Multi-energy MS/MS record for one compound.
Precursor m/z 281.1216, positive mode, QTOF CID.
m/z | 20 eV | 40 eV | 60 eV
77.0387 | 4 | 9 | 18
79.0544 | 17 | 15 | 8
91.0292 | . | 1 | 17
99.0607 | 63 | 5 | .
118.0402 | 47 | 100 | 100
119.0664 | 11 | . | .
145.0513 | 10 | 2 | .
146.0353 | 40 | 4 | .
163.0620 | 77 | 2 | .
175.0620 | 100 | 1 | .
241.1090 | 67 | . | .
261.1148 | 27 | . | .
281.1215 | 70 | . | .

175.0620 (C8H7N4O+) rules the low-energy spectrum, and 118.0402 (C6H4N3+) rules the high-energy one.
Question: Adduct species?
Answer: [M+H]+
Question: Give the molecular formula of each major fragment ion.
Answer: 261.1148 C13H14FN4O+, 241.1090 C13H13N4O+, 175.0620 C8H7N4O+, 163.0620 C7H7N4O+, 146.0353 C7H4N3O+, 145.0513 C7H5N4+, 119.0664 C6H9F2+, 118.0402 C6H4N3+
Question: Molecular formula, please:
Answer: C13H14F2N4O
Question: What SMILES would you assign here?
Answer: CC1(C)C(CNC(=O)c2ncnc3[nH]ccc23)C1(F)F
